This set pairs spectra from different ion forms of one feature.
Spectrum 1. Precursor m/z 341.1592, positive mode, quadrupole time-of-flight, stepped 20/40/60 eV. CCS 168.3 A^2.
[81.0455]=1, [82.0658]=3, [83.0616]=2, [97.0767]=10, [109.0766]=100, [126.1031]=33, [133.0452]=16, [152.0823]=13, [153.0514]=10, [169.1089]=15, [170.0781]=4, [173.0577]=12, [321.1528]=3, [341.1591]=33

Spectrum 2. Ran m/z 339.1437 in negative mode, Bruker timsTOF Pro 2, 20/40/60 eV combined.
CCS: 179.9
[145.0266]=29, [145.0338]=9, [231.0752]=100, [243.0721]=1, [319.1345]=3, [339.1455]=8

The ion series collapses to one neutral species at 340.1519 from 341.1592 as [M+H]+, 340.1510 from 339.1437 as [M-H]-.
Question: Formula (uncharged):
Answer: C16H19F3N4O
Question: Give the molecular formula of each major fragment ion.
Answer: from the [M+H]+ precursor, 169.1089 C7H13N4O+, 152.0823 C7H10N3O+, 133.0452 C9H6F+, 126.1031 C6H12N3+, 109.0766 C6H9N2+
Question: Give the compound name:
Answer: 3-[2-(1-methyl-1H-pyrazol-5-yl)ethyl]-1-[(1R)-1-[4-(trifluoromethyl)phenyl]ethyl]urea
Question: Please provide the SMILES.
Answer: CC(NC(=O)NCCc1ccnn1C)c1ccc(C(F)(F)F)cc1
